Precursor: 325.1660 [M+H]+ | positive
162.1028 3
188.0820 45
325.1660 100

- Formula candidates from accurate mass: C9H22FN8O2P (0.0 ppm), C18H20N4O2 (+0.3 ppm), C18H28OS2 (+1.7 ppm), C15H29FO2S2 (-1.8 ppm), C13H20F4N4O (+4.3 ppm); 17 CHNOPSFCl formulas within 5 ppm
- Which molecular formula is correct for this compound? C18H20N4O2
- Structure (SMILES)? CCOc1cccc(NC(=O)c2cc3cnn(CC)c3nc2C)c1
- MS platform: Orbitrap ID-X
- Collision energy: NCE 20
